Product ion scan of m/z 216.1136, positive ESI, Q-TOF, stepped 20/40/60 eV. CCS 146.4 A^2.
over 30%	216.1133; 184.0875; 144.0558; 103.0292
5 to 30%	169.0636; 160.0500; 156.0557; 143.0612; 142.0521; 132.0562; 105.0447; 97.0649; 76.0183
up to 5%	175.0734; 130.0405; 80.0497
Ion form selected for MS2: [M+H-CH3OH]+. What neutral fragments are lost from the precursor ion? CH4O (methanol) to 184.0875. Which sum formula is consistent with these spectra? C13H17N3O2. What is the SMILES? COCC1CC(OC)CN1c1ccc(C#N)cn1.
